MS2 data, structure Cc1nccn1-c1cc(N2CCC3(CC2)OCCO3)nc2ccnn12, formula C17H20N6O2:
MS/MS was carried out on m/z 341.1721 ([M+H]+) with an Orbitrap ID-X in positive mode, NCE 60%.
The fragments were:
|peak_mz|norm. int. %|
|---|---|
|341.171|13|
|300.145|9|
|297.146|24|
|227.104|100|
|200.093|11|
|186.077|22|
|106.029|10|
|99.044|26|
|83.060|43|
|79.041|10|
|78.034|15|
